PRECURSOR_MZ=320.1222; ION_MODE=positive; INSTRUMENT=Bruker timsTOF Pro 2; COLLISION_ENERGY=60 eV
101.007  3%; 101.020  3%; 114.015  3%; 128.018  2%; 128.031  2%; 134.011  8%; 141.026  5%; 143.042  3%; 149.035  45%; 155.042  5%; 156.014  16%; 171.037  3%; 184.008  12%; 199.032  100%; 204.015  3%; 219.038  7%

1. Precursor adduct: [M+H]+
2. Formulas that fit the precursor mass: C15H20ClF2NO2 (-0.4 ppm), C13H16F3N3O3 (+1.7 ppm), C10H17F4N3O4 (-1.9 ppm), C8H14F5N7O (-9.6 ppm); 47 CHNOPSFCl formulas within 10 ppm
3. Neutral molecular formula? C13H16F3N3O3
4. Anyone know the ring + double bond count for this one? 6
5. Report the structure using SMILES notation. FC(F)(F)c1cc(OC)c(NC(=O)N2CCOCC2C)cn1
6. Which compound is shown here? N-[4-methoxy-6-(trifluoromethyl)pyridin-3-yl]-3-methylmorpholine-4-carboxamide
